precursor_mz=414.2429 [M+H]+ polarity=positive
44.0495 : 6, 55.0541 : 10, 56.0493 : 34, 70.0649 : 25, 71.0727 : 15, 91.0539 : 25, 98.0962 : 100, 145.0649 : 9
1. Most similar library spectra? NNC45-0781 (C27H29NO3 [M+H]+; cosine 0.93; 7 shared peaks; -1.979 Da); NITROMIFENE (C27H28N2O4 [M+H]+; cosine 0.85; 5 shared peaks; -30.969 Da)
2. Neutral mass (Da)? 413.2355
3. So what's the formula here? C28H31NO2
4. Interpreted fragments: 98.0962 C6H12N+; 91.0539 C7H7+; 56.0493 C3H6N+
5. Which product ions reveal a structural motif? 91.0539 = benzyl/tropylium, 70.0649 = pyrrolinium (proline/pyrrolidine immonium)
6. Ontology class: Phenylnaphthalenes
7. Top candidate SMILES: Oc1ccc2c(c1)CCC(c1ccccc1)C2c1ccc(OCCN2CCCC2)cc1
8. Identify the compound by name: Lasofoxifene
9. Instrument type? Orbitrap ID-X
10. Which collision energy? NCE 60
